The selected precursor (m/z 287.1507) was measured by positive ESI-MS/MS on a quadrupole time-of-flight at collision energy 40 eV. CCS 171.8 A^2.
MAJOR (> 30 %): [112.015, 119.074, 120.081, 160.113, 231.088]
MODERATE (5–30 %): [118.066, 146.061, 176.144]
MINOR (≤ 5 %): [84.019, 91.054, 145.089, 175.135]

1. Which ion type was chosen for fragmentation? [M+H]+
2. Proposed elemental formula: C15H18N4O2
3. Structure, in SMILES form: CC(C)(C)c1ccc2c(c1)CCN2C(=O)c1nc(=O)[nH][nH]1
